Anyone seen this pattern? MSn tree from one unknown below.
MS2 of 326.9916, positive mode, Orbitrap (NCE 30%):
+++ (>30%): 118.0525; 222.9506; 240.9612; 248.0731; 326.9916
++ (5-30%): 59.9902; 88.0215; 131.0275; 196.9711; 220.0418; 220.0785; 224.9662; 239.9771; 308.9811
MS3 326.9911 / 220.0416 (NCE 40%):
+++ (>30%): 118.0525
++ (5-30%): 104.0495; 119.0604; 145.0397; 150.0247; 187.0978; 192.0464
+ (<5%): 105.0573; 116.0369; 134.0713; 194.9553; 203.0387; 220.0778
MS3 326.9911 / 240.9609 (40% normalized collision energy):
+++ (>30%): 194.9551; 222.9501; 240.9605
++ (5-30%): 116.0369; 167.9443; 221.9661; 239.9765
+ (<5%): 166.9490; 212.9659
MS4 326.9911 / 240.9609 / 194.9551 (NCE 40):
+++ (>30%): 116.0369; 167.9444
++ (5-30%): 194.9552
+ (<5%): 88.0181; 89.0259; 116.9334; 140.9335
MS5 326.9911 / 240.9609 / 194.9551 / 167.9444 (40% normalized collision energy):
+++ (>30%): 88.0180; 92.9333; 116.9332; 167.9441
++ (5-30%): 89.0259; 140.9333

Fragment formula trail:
C11H12BrN4OS+, minus C2H4Br gives C9H8N4OS+
- The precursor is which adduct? [M+H]+
- Formula: C11H11BrN4OS
- Inferred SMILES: CCSc1nc(=O)c(-c2cc(Br)ccc2N)n[nH]1
